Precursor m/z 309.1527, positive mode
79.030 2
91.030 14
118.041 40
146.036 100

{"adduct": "[M+H]+", "formula": "C15H18F2N4O", "fragments": "146.036 C7H4N3O+", "smiles": "n1cccn2ncc(C(=O)NC(C)C3CCC(F)(F)CC3)c12", "instrument": "Bruker timsTOF Pro 2", "collision_energy": "60 eV", "ccs": "171.8"}
